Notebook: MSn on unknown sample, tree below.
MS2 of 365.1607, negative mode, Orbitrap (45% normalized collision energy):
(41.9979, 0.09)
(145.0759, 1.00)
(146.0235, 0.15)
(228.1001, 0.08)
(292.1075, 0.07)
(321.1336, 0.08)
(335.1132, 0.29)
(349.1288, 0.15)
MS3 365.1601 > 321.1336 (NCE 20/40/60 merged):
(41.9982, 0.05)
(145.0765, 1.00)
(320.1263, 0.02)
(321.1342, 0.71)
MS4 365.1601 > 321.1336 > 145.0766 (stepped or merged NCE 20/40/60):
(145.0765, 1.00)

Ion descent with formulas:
C20H21N4O3- -(C2H4O)-> C18H17N4O2-
1. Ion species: [M-H]-
2. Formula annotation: C20H22N4O3
3. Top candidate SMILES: c1(Nc2nc(=O)c(Cc3ccc(OC)c(OC)c3)n[nH]2)cc(C)cc(C)c1
